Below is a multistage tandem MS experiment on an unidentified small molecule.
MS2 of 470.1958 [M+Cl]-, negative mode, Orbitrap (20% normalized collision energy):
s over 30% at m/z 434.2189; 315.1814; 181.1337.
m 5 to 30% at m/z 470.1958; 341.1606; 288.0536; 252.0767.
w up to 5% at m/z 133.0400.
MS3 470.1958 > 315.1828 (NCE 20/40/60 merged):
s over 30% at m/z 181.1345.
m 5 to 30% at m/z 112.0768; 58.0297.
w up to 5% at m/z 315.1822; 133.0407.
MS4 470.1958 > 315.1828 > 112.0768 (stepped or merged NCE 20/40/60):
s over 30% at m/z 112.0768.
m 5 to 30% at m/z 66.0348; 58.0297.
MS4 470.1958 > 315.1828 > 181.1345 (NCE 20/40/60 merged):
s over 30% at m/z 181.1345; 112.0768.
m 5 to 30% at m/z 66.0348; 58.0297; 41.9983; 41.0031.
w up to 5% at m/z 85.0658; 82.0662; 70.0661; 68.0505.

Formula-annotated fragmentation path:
C24H29ClN5O3- -(C7H6ClNO)-> C17H23N4O2- -(C11H13N3O)-> C6H10NO-
C24H29ClN5O3- -(C7H6ClNO)-> C17H23N4O2- -(C7H6N2O)-> C10H17N2O-
{"formula": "C24H29N5O3", "name": "N3-(CYCLOPROPYLMETHYL)-N1-{4-[(PHENYLCARBAMOYL)AMINO]PHENYL}PIPERIDINE-1,3-DICARBOXAMIDE", "smiles": "O=C(Nc1ccccc1)Nc1ccc(NC(=O)N2CCCC(C(=O)NCC3CC3)C2)cc1"}
